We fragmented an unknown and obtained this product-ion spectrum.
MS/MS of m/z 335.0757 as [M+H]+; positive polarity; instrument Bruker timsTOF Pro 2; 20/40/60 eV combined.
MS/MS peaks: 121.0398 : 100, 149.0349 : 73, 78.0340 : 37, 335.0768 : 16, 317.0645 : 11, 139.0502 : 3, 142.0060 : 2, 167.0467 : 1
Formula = C15H9F3N4O2
Smiles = N#Cc1ccc(NC(=O)c2ccc(C(N)=O)cn2)cc1C(F)(F)F
Name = N2-[4-cyano-3-(trifluoromethyl)phenyl]pyridine-2,5-dicarboxamide
